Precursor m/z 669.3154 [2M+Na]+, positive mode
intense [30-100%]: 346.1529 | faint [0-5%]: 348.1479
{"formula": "C19H21N3O2", "instrument": "Bruker timsTOF Pro 2", "collision_energy": "stepped 20/40/60 eV", "ccs": "274.5"}
